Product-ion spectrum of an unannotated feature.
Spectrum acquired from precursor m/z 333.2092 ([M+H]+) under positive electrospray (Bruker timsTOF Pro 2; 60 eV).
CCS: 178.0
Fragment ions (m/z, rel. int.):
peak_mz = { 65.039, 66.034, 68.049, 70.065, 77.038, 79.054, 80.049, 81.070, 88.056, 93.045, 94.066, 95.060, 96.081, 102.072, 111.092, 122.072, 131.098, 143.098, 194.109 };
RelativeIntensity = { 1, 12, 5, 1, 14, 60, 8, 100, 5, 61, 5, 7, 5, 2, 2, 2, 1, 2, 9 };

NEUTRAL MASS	332.2012
PRECURSOR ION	C18H26FN4O+
FRAGMENTS	194.109 C10H13FN3+, 95.060 C5H7N2+, 93.045 C5H5N2+, 81.070 C6H9+, 80.049 C5H6N+, 79.054 C6H7+, 77.038 C6H5+, 66.034 C4H4N+
FORMULA	C18H25FN4O
RDBE	8
GROUPS	amide, tertiary amine, pyrrolidine, pyrimidine
SMILES	CN(CC1CC(F)CN1Cc1cncnc1)C(=O)C1CC=CCC1
